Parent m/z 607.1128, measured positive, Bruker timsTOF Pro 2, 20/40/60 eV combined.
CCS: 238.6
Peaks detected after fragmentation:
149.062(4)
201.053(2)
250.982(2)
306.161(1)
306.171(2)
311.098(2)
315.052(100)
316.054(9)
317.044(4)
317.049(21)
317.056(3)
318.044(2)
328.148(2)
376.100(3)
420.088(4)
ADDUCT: [2M+Na]+
FORMULA: C14H13ClN2O3
NAME: (cyclopropylcarbamoyl)methyl 5-chloro-1H-indole-2-carboxylate
SMILES: O=C(COC(=O)c1cc2cc(Cl)ccc2[nH]1)NC1CC1
